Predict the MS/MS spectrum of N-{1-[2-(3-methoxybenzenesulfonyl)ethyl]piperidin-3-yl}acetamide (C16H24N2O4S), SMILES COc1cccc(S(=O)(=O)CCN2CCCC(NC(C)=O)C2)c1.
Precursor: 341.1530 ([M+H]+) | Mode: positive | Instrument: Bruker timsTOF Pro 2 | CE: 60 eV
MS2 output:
* 77.039=0.12
* 82.066=0.38
* 83.073=0.44
* 84.081=1.00
* 96.081=0.89
* 107.050=0.16
* 110.097=0.56
* 126.092=0.42
Ion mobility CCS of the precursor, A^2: 178.8
